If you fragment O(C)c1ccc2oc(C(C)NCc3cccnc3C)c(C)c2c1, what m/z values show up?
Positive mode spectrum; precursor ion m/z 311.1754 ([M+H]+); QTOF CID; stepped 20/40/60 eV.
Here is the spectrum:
77.0395[54] [C6H5+]
93.0581[121] [C6H7N+]
106.0659[892] [C7H8N+]
108.0814[481] [C7H10N+]
131.0499[56] [C9H7O+]
146.0730[181] [C10H10O+]
161.0604[87] [C10H9O2+]
174.0682[128] [C11H10O2+]
189.0915[999] [C12H13O2+]
204.1028[995] [C12H14NO2+]
268.1342[168]
311.1762[325] [C19H23N2O2+]
CCS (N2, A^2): 168.3
